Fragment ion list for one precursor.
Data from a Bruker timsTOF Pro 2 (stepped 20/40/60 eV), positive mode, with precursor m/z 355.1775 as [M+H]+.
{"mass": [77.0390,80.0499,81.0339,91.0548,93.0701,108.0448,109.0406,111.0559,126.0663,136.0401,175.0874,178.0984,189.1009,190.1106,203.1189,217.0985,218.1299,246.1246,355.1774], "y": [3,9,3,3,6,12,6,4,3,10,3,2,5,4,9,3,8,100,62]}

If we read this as [M+H]+, the neutral should be 355.1775 - 1.0073 = 354.1702 Da.
Formula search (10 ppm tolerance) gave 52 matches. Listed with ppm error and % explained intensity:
C16H23FN4O4 -0.3 ppm, 100%
C12H22N10OS +1.0 ppm, 100%
C19H22N4O3 +2.9 ppm, 100%
C14H23ClN8O +5.3 ppm, 100%
Tie-break: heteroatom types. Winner C19H22N4O3 (+2.9 ppm, RDBE 11); runner-up C16H23FN4O4 needs more element kinds.
What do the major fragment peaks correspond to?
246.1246 C13H16N3O2+, loss of C6H7NO
218.1299 C12H16N3O+, loss of C7H7NO2
203.1189 C12H15N2O+, loss of C7H8N2O2
136.0401 C7H6NO2+, loss of C12H17N3O
109.0406 C5H5N2O+, loss of C14H18N2O2
108.0448 C6H6NO+, loss of C13H17N3O2
80.0499 C5H6N+, loss of C14H17N3O3
Annotation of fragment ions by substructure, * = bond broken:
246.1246 *C(=O)N1CC2CCCC2(c2nnc(C3CC3)o2)C1
218.1299 *N1CC2CCCC2(c2nnc(C3CC3)o2)C1
203.1189 *CC1CCCC1(C*)c1nnc(C2CC2)o1
136.0401 *C(=O)c1ocnc1C1CC1
Confirmed: C1CCC2(c3nnc(C4CC4)o3)CN(C(=O)c3ocnc3C3CC3)CC12 (C19H22N4O3).
